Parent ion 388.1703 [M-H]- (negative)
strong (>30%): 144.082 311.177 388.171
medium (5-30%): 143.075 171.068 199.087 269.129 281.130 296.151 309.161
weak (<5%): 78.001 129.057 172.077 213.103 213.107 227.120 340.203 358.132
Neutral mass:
389.1773
Chemical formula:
C20H27N3O3S
Write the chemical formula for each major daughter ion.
311.177 C19H23N2O2-; 309.161 C19H21N2O2-; 281.130 C17H17N2O2-; 269.129 C16H17N2O2-; 213.103 C13H13N2O-; 199.087 C12H11N2O-; 144.082 C10H10N-; 143.075 C10H9N-
SMILES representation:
CCc1cccc2c(C(=O)N3CCOC4(CCS(=O)(=NC)CC4)C3)c[nH]c12
Instrument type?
Bruker timsTOF Pro 2
CE:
40 eV
CCS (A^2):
196.7
